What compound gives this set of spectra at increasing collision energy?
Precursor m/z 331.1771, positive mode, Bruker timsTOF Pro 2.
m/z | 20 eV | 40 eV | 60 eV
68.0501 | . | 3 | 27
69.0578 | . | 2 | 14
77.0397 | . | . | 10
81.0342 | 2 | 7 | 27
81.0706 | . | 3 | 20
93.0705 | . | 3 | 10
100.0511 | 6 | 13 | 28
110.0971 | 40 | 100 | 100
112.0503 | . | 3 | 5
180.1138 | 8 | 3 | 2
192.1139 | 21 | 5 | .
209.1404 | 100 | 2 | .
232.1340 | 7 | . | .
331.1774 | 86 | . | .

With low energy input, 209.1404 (C10H17N4O+) is the prominent product ion; with high energy input, 110.0971 (C7H12N+) is.
So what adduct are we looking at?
[M+H]+
Identify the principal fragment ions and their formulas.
209.1404 C10H17N4O+; 192.1139 C10H14N3O+; 110.0971 C7H12N+; 100.0511 C3H6N3O+; 81.0706 C6H9+; 81.0342 C5H5O+; 69.0578 C4H7N+; 68.0501 C4H6N+
Determine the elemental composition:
C17H22N4O3
Inferred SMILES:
Cn1c(C2C(C3CC3)CCN2C(=O)CCc2ccco2)n[nH]c1=O
